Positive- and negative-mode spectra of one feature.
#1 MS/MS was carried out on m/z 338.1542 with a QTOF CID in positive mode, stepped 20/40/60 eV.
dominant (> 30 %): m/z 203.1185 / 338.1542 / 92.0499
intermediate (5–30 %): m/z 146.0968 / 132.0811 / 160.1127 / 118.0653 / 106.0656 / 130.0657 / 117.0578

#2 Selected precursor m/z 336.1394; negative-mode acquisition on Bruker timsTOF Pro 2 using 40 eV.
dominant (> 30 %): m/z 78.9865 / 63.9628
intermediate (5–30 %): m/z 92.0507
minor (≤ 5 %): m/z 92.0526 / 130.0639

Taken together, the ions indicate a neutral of 337.1469 from 338.1542 as [M+H]+; 337.1467 from 336.1394 as [M-H]-.
Formula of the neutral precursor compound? C16H23N3O3S. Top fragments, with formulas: from the [M+H]+ precursor, 203.1185 C12H15N2O+; 160.1127 C11H14N+; 146.0968 C10H12N+; 132.0811 C9H10N+; 92.0499 C6H6N+. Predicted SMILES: O=C(NC1CCS(=O)(=O)C1)N1CCC(Cc2cccnc2)CC1.
